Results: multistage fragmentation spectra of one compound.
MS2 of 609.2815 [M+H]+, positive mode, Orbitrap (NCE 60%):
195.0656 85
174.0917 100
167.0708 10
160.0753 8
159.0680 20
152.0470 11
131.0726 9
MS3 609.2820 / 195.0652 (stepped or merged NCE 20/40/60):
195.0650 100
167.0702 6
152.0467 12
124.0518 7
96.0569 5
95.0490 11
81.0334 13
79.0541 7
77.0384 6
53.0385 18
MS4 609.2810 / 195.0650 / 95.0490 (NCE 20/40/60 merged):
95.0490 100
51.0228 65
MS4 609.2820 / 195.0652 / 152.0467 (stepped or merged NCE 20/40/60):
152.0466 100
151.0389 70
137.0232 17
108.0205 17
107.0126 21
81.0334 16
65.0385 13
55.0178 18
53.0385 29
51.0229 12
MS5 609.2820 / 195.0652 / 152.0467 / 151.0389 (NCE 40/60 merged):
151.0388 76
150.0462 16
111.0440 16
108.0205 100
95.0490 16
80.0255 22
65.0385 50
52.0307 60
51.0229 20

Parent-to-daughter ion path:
C33H41N2O9+, minus C23H30N2O5 gives C10H11O4+, minus C4H4O3 gives C6H7O+
C33H41N2O9+, minus C23H30N2O5 gives C10H11O4+, minus C2H3O gives C8H8O3+, minus H gives C8H7O3+
1. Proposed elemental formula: C33H40N2O9
2. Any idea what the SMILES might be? c12ccc(OC)cc1[nH]c1c2CCN2CC3CC(OC(=O)c4cc(OC)c(OC)c(OC)c4)C(OC)C(C(=O)OC)C3CC12
3. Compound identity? reserpine
